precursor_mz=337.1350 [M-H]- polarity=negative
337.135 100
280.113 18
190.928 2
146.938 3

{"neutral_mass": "338.1413", "candidate_formulas": "C12H23FN4O4S (-0.4 ppm), C17H23ClF4 (-0.5 ppm), C15H22N4O3S (+3.0 ppm), C14H24ClF5O (-3.9 ppm); 27 CHNOPSFCl formulas within 5 ppm", "formula": "C15H22N4O3S", "groups": "sulfonamide, piperidine", "smiles": "Cc1nnc(-c2c(C)[nH]c(C)c2S(=O)(=O)N2CCCC(C)C2)o1", "instrument": "Orbitrap ID-X", "collision_energy": "20% (normalized)"}
